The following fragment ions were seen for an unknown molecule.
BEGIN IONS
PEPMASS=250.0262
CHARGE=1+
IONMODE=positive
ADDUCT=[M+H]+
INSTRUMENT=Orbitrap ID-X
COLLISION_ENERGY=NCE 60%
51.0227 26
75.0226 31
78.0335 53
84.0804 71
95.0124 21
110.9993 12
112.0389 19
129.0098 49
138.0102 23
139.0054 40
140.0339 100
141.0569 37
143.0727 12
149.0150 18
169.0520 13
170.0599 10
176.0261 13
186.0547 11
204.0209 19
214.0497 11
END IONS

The [M+H]+ assignment implies a neutral mass of 250.0262 - 1.0073 = 249.0189 Da.
Of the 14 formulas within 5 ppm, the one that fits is C12H8ClNO3 (-1.4 ppm, RDBE 9).
Product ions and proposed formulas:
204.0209 C11H7ClNO+, loss of formic acid (or H2O + CO) (CH2O2)
176.0261 C10H7ClN+, loss of C2H2O3
169.0520 C11H7NO+, loss of CH2ClO2
143.0727 C10H9N+, loss of C2ClO3
141.0569 C10H7N+, loss of C2H2ClO3
140.0339 C6H6NO3+, loss of C6H3Cl
112.0389 C5H6NO2+, loss of C7H3ClO
78.0335 C5H4N+, loss of C7H5ClO3
75.0226 C6H3+, loss of C6H6ClNO3
These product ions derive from O=C(O)c1ccc(=O)n(-c2cccc(Cl)c2)c1, molecular formula C12H8ClNO3.
